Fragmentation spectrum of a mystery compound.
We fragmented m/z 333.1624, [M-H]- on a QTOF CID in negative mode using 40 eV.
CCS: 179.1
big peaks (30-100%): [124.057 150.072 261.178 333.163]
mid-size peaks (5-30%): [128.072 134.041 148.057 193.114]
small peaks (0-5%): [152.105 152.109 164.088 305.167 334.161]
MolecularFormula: C18H23FN2O3. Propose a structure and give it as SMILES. Cc1cc(F)ccc1N1CCCC(N2CCCC(C(=O)O)C2)C1=O.
